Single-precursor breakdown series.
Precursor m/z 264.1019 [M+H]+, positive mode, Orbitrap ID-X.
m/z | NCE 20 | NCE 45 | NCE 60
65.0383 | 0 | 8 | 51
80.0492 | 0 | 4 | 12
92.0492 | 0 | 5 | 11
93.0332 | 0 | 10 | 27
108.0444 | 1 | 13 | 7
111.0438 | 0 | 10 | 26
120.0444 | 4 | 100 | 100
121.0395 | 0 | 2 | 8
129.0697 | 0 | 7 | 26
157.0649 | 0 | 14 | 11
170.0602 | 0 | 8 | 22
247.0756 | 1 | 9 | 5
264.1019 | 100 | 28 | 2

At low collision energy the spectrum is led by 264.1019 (C17H14NO2+); at high energy, 120.0444 (C7H6NO+) takes over.
MolecularFormula: C17H13NO2. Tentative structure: Oc1ccccc1N=Cc1c(O)ccc2ccccc12. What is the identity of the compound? HAMNO.
